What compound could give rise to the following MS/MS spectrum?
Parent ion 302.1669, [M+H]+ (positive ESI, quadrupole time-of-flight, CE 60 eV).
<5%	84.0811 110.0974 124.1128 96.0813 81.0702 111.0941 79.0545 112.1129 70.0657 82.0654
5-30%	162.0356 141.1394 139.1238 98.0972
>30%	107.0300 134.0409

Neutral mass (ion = [M+H]+): 302.1669 - 1.0073 = 301.1596 Da.
Tolerance 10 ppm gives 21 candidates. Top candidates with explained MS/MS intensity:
C14H21F2N3O2 -1.9 ppm, 71%
C17H20FN3O +1.9 ppm, 99%
C15H25FNO2P -3.6 ppm, 52%
C10H17F2N9 +7.1 ppm, 89%
C14H24FN3OS -9.3 ppm, 71%
Top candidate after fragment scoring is C17H20FN3O at +1.9 ppm with RDBE 9.
Fragment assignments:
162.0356 C9H5FNO+, loss of C8H16N2
141.1394 C8H17N2+, loss of C9H4FNO
139.1238 C8H15N2+, loss of C9H6FNO
134.0409 C8H5FN+, loss of C9H16N2O
98.0972 C6H12N+, loss of C11H9FN2O
These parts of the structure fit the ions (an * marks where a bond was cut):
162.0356 *C(=O)c1cc2c(F)cccc2[nH]1
141.1394 *N1CCN2CCCCC2C1
139.1238 *N1CCN2CCCCC2C1
134.0409 *c1cc2c(F)cccc2[nH]1
Taken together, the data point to O=C(c1cc2c(F)cccc2[nH]1)N1CCN2CCCCC2C1 (C17H20FN3O).
